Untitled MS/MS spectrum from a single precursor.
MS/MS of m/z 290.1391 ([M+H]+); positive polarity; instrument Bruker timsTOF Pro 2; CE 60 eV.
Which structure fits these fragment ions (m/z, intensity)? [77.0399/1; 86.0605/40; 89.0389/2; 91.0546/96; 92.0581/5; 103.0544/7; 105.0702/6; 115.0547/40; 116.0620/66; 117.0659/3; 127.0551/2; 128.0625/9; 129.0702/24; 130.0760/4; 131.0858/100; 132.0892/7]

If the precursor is [M+H]+, then M = 290.1391 - 1.0073 = 289.1318 Da.
My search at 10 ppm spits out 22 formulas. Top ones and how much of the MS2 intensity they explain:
C16H19NO4 +1.4 ppm, 95%
C17H15N5 -3.2 ppm, 85%
C9H16FN7O3 +6.8 ppm, 89%
C14H16FN5O -7.1 ppm, 95%
Equal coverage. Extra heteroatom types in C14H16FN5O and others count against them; C16H19NO4 stands (+1.4 ppm, RDBE 8).
Here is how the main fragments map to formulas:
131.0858 C10H11+, loss of C6H9NO4
129.0702 C10H9+, loss of C6H11NO4
128.0625 C10H8+, loss of C6H12NO4
116.0620 C9H8+, loss of C7H12NO4
115.0547 C9H7+, loss of C7H13NO4
91.0546 C7H7+, loss of C9H13NO4; benzyl/tropylium
86.0605 C4H8NO+, loss of C12H12O3
Fragment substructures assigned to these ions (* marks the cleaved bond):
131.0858 *Cc1ccc2c(c1)CCC2
129.0702 *Cc1ccc2c(c1)CCC2
116.0620 *c1ccc2c(c1)CCC2
115.0547 *c1ccc2c(c1)CCC2
All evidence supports C16H19NO4 with the connectivity O=C(O)C1COCCN1C(=O)Cc1ccc2c(c1)CCC2.
Stereochemistry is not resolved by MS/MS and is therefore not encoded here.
